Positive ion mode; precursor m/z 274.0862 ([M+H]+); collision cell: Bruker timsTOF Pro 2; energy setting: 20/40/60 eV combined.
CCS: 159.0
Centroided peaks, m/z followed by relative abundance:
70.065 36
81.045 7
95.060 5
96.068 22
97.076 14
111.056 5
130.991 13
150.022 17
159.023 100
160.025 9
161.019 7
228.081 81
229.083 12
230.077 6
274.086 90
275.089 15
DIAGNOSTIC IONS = 70.065 = pyrrolinium (proline/pyrrolidine immonium)
FORMULA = C10H15N3O4S
RDBE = 5
GROUPS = carboxylic acid, sulfonamide, pyrrolidine, pyrazole
SMILES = CCn1cc(S(=O)(=O)N2CCCC2C(=O)O)cn1
